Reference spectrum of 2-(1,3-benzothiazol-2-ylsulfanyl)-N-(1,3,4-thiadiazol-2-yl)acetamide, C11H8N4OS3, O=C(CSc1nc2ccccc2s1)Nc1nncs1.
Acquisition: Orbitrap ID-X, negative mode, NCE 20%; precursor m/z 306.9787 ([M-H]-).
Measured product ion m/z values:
over 30%	232.9965
5 to 30%	116.9587 149.0179 165.9792 [C7H4NS2-] 174.0134 306.9796 [C11H7N4OS3-]
up to 5%	99.9975 [C2H2N3S-] 156.9536 [C4HN2OS2-] 205.9743 [C9H4NOS2-] 247.9962
